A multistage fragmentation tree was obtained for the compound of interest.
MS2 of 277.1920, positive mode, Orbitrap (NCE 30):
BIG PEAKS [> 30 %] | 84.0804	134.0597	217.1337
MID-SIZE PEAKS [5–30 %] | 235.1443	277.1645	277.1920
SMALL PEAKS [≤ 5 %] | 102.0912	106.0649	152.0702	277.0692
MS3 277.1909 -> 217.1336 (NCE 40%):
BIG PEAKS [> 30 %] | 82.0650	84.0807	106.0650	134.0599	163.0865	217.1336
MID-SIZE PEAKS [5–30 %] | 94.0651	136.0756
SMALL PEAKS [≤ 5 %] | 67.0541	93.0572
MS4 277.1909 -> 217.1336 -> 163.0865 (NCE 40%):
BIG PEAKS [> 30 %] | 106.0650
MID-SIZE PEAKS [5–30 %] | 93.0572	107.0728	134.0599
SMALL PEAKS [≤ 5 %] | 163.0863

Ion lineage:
C16H25N2O2+ -(C3H8O)-> C13H17N2O+ -(C4H6)-> C9H11N2O+
1. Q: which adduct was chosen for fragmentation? [M+H]+
2. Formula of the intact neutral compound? C16H24N2O2
3. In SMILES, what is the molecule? CC(C)OC1CCN(C(=O)CCc2cccnc2)CC1
